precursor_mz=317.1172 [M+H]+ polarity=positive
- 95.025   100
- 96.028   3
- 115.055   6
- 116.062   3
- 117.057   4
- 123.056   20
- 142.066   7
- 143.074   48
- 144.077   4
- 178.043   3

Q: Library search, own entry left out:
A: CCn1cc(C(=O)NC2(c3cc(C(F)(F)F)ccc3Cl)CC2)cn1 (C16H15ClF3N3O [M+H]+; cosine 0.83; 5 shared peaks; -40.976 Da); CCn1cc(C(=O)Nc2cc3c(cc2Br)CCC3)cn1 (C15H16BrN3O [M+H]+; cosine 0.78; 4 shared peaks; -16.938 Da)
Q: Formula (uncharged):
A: C16H17ClN4O
Q: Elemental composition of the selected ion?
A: C16H18ClN4O+
Q: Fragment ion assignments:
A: 143.074 C10H9N+, 142.066 C10H8N+, 123.056 C6H7N2O+, 117.057 C8H7N+, 115.055 C9H7+, 95.025 C4H3N2O+
Q: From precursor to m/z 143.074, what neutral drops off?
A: C6H9ClN3O
Q: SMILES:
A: CCn1cc(C(=O)NCCc2c[nH]c3ccc(Cl)cc23)cn1
Q: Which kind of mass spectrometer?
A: Bruker timsTOF Pro 2
Q: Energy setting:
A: 60 eV
